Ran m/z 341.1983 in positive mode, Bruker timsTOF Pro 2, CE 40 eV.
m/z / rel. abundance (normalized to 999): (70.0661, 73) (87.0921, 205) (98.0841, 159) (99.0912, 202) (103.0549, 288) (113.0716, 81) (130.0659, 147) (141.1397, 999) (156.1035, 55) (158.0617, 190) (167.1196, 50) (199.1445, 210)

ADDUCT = [M+H]+
FORMULA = C19H24N4O2
SMILES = O=C(NCc1coc(-c2ccccc2)n1)N1CCN(CC2CC2)CC1
